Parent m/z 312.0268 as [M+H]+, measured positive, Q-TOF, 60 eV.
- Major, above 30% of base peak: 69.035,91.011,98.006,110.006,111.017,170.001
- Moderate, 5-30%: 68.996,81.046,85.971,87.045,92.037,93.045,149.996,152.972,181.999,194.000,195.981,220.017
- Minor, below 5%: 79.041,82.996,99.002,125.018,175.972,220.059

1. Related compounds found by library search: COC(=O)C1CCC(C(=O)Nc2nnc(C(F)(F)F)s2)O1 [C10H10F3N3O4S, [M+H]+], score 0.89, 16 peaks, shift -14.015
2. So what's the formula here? C9H8F3N3O4S
3. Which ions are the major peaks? 195.981 C6H2N3O3S+, 181.999 C4H3F3N3S+, 152.972 C3F3N2S+, 87.045 C4H7O2+, 69.035 C4H5O+, 68.996 C3HO2+
4. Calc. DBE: 6
5. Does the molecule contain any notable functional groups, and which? carboxylic acid, amide, trifluoromethyl
6. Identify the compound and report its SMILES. O=C(O)C1CCC(C(=O)Nc2nnc(C(F)(F)F)s2)O1
